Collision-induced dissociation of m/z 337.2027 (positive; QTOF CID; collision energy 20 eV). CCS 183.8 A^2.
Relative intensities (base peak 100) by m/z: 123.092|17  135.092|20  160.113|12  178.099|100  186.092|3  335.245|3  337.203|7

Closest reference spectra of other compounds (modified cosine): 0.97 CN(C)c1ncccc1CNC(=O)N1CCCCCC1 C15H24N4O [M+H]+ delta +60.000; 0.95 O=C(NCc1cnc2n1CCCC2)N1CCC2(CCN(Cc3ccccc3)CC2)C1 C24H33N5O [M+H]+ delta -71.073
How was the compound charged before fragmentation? [M+H]+
Which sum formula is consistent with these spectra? C20H24N4O
For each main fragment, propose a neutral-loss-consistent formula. 178.099 C9H12N3O+; 160.113 C11H14N+; 135.092 C8H11N2+; 123.092 C7H11N2+
How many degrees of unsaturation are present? 11
Annotation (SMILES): N(C)(C)c1ncccc1CNC(=O)N1Cc2ccccc2C2(CC2)C1
